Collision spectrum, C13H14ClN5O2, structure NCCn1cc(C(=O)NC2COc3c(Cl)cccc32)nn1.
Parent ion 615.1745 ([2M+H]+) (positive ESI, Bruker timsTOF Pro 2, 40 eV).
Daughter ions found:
m/z 111.056 | 100; 153.012 | 23; 153.017 | 15; 156.087 | 83.
